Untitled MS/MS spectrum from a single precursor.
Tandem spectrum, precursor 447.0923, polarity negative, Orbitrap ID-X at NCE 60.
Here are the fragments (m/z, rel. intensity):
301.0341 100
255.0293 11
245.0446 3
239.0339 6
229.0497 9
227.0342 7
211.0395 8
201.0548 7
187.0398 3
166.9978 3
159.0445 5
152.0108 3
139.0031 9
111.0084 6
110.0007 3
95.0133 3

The [M-H]- assignment implies a neutral mass of 447.0923 + 1.0073 = 448.0996 Da.
Against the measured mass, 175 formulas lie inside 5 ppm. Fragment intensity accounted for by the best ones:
C20H15F3N4O5 +0.3 ppm, 100%
C18H12N10O5 +0.8 ppm, 100%
C22H21FO7S +0.8 ppm, 100%
C21H19F2N2O5P -0.9 ppm, 100%
C21H20O11 -2.2 ppm, 100%
Fragment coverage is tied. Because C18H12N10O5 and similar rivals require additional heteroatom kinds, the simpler C21H20O11 is chosen (-2.2 ppm; RDBE 12).
Peak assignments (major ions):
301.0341 C15H9O7-, loss of an anhydro-deoxyhexose (C6H10O4)
255.0293 C14H7O5-, loss of C7H12O6
239.0339 C14H7O4-, loss of C7H12O7
111.0084 C5H3O3-, loss of C16H16O8
95.0133 C5H3O2-, loss of C16H16O9
What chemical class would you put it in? Phenylpropanoids and polyketides > Flavonoids > Flavonoid glycosides
Output: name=Rhodionin; formula=C21H20O11; smiles=CC1OC(Oc2cc(O)c3c(=O)c(O)c(-c4ccc(O)cc4)oc3c2O)C(O)C(O)C1O
